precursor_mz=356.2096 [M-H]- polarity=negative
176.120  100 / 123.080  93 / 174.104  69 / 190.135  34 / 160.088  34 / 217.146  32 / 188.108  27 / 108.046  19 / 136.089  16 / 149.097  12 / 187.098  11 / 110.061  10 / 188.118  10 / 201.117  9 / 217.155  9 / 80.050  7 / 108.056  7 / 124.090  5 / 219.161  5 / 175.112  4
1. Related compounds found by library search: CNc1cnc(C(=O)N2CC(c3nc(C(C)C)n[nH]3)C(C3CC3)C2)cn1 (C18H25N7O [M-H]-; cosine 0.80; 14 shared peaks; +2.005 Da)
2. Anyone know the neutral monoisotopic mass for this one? 357.2165
3. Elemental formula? C19H27N5O2
4. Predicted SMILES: CC(C)c1n[nH]c(C2CN(C(=O)C3(C#N)CCOCC3)CC2C2CC2)n1
5. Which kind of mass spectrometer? Bruker timsTOF Pro 2
6. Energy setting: 60 eV
7. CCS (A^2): 190.0
